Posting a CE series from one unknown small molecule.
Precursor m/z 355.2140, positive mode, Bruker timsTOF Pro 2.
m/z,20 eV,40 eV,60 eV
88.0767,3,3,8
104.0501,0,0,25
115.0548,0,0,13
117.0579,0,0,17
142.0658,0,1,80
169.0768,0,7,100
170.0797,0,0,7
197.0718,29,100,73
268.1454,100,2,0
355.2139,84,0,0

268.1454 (C16H18N3O+) is most intense at low collision energy but is overtaken by 169.0768 (C11H9N2+) at high collision energy.
1. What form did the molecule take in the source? [M+H]+
2. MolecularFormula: C20H26N4O2
3. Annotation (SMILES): Cc1nc(-c2ccccc2)ncc1C(=O)NCC(C)(C)N1CCOCC1
